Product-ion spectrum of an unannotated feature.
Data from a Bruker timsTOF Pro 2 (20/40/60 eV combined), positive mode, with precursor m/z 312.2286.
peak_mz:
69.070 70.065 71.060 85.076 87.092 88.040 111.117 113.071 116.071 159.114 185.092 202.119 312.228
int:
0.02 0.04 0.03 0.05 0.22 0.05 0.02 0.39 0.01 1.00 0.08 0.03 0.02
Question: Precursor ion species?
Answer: [M+H]+
Question: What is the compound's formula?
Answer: C16H29N3O3
Question: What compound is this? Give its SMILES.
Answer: C(=O)(NC1CCC(C)CC1C)N1CCN(C(=O)OCC)CC1
